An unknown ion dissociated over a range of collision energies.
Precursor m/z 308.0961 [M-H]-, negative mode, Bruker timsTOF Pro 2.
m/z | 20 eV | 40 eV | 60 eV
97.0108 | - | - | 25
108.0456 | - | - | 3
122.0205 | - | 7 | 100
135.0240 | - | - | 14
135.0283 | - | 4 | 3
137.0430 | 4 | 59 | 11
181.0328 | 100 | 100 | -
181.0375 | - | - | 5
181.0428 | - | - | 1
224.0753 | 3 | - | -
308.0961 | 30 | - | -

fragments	137.0430 C8H9S-; 122.0205 C7H6S-; 97.0108 C5H5S-
formula	C15H19NO4S
smiles	Cc1ccsc1C1CC1C(=O)N1CCOC(CC(=O)O)C1
